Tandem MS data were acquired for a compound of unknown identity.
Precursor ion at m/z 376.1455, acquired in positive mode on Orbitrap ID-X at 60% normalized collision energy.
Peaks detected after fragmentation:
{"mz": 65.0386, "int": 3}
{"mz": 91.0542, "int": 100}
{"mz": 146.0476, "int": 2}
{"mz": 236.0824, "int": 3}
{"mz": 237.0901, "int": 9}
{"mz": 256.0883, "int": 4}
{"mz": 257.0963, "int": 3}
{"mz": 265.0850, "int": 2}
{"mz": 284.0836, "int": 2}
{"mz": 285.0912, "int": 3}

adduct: [M+H]+
formula: C22H18FN3O2
smiles: Cc1cc(F)c(Nc2ncnc3cc(OCc4ccccc4)ccc23)cc1O
